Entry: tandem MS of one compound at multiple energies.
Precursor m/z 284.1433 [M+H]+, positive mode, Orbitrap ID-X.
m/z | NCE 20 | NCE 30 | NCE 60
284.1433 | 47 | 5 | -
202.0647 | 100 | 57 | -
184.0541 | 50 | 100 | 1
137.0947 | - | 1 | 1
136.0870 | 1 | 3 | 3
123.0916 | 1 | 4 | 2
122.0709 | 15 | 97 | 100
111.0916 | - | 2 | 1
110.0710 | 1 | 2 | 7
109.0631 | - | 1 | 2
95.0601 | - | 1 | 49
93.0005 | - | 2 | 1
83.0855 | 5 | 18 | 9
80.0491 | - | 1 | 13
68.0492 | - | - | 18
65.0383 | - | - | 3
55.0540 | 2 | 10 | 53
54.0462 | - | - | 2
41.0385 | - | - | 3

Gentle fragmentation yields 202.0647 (C7H12N3O2S+) as the main ion, while stronger fragmentation makes 122.0709 (C6H8N3+) the main ion.
1. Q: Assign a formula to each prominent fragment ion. 202.0647 C7H12N3O2S+, 184.0541 C7H10N3OS+, 122.0709 C6H8N3+, 83.0855 C6H11+, 55.0540 C4H7+
2. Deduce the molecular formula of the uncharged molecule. C13H21N3O2S
3. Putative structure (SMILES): O=S(=O)(CCn1cc(C2CC2)nn1)C1CCCCC1
